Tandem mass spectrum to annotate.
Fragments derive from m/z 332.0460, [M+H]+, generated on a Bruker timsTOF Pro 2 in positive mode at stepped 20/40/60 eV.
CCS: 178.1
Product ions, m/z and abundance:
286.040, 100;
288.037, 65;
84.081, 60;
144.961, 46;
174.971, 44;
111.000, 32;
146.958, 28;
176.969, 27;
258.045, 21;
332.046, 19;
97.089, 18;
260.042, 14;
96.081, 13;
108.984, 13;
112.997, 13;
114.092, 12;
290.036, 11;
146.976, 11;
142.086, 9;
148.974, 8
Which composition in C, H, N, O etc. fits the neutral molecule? C14H15Cl2NO4. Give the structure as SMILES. O=C(O)C1CCCCN1C(=O)COc1cc(Cl)cc(Cl)c1.
